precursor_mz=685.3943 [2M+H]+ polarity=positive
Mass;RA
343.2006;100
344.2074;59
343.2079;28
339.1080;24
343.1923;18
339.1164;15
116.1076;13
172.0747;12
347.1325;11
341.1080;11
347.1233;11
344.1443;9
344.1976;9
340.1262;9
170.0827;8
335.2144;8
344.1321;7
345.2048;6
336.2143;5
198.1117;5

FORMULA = C20H26N2O3
RDBE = 9
GROUPS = amide, benzene ring, indole, morpholine
SMILES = Cc1ccc2[nH]c(C(=O)N3CC(C)OC4(CCOCC4)C3)cc2c1C
INSTRUMENT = Bruker timsTOF Pro 2
COLLISION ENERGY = 40 eV
CCS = 263.4
